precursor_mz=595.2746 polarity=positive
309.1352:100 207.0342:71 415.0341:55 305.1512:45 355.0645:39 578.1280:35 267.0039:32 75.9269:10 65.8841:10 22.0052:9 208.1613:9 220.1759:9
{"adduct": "[2M+Na]+", "formula": "C15H18N4O2", "smiles": "CN(Cc1cccc(C(N)=O)c1)Cc1nnc(C2CC2)o1", "instrument": "Bruker timsTOF Pro 2", "collision_energy": "20/40/60 eV combined", "ccs": "225.9"}
